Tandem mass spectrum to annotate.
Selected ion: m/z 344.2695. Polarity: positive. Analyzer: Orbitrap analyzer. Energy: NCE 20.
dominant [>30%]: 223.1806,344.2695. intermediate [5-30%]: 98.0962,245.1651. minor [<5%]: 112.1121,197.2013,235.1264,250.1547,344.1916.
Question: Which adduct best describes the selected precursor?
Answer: [M+H]+
Question: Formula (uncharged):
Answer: C21H33N3O
Question: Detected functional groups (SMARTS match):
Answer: tertiary amine, urea, benzene ring, piperidine
Question: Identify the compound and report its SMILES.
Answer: C1CCC(C)CN1CC1CCN(C(=O)Nc2cccc(C)c2C)CC1
Question: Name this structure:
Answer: N-(2,3-dimethylphenyl)-4-[(3-methylpiperidin-1-yl)methyl]piperidine-1-carboxamide
